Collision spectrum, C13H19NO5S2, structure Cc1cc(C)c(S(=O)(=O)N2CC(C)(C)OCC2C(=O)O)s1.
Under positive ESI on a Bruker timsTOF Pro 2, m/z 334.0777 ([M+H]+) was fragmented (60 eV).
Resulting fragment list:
{"masses": [82.0655,99.0263,97.0107,111.0263,127.0212,65.0386,78.0465,94.0647],
 "heights": [100,68,45,38,36,36,35,35],
 "assignment": ["C5H8N+","C5H7S+","C5H5S+","C6H7S+","","C5H5+","C6H6+","C6H8N+"]}
Ion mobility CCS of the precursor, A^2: 164.1
